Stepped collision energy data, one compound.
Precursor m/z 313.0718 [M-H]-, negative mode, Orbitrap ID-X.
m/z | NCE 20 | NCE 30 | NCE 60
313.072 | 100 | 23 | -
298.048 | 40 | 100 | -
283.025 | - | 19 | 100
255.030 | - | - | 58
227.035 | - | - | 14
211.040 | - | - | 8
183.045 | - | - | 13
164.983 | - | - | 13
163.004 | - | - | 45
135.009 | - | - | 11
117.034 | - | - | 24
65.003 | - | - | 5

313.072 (C17H13O6-) rules the low-energy spectrum, and 283.025 (C15H7O6-) rules the high-energy one.
Q: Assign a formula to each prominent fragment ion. 298.048 C16H10O6-, 283.025 C15H7O6-, 255.030 C14H7O5-, 163.004 C8H3O4-
Candidate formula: C17H14O6
Based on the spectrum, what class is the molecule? Phenylpropanoids and polyketides / Flavonoids
Proposed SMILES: COc1ccc(-c2cc(=O)c3c(O)c(OC)c(O)cc3o2)cc1
Any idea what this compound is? Pectolinarigenin
